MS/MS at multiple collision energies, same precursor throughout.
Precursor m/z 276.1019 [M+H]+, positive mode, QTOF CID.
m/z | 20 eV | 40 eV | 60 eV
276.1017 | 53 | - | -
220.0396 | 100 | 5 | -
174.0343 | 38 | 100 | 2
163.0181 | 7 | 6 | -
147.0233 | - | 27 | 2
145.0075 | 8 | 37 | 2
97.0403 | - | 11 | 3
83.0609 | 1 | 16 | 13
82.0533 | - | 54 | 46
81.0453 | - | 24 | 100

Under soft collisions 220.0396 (C6H10N3O4S+) leads; under hard collisions 81.0453 (C4H5N2+) leads.
FORMULA	C10H17N3O4S
SMILES	CCC(C)N(CC(=O)O)S(=O)(=O)c1ccnn1C
